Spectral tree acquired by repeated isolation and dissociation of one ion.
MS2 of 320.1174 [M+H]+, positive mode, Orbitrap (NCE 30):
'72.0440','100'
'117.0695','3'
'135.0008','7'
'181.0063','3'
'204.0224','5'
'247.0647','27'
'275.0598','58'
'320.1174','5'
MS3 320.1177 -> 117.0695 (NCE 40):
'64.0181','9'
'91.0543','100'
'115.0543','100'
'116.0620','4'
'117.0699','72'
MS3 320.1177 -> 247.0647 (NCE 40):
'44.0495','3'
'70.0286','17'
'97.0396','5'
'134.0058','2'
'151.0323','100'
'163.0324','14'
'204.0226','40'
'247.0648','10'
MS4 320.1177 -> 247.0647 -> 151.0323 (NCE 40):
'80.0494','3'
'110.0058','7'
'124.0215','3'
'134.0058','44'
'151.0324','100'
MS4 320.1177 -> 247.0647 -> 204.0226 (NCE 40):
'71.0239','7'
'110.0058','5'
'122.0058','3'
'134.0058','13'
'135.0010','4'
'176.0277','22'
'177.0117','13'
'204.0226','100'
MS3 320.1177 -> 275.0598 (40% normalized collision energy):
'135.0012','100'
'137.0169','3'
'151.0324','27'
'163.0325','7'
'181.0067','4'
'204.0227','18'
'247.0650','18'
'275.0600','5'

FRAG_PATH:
C14H18N5O2S+ -(C3H7NO)-> C11H11N4OS+ -(C2H5N)-> C9H6N3OS+
C14H18N5O2S+ -(C2H7N)-> C12H11N4O2S+
Formula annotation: C14H17N5O2S. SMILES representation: CN(C)C(=O)N1CCN(C(=O)c2ncnc3ccsc23)CC1.
